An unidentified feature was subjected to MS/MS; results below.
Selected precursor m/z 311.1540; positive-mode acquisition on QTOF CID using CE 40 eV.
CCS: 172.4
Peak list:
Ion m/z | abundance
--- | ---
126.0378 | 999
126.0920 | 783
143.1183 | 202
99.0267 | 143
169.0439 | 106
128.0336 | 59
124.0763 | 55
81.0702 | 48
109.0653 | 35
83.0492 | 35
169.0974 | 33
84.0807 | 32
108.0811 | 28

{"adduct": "[M+H]+", "neutral_mass": "310.1463", "precursor_ion": "C14H23N4O2S+", "fragments": "169.0439 C7H9N2OS+; 143.1183 C7H15N2O+; 126.0920 C7H12NO+; 126.0378 C6H8NS+; 124.0763 C7H10NO+", "diagnostic_ions": "84.0807 = tetrahydropyridinium (piperidine type)", "formula": "C14H22N4O2S", "rdbe": "6", "groups": "amide, urea, piperidine, thiazole", "smiles": "s1c(CC)cnc1CNC(=O)N1CCCC(CC(N)=O)C1"}
